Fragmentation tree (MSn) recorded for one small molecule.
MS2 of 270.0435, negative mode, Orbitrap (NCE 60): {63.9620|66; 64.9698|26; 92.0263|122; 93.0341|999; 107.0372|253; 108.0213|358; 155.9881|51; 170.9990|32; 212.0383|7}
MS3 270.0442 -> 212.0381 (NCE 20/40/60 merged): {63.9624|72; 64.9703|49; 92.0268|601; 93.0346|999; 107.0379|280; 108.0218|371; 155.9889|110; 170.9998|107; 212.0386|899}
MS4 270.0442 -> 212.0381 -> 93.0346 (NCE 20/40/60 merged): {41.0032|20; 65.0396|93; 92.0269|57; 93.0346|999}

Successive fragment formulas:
C11H12NO5S- -(C2H2O2)-> C9H10NO3S- -(C3H5NO2S)-> C6H5O-
- Precursor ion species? [M-H]-
- Anyone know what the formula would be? C11H13NO5S
- Resolved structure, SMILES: OC(=O)COc1ccc(S(=O)(=O)NCC=C)cc1
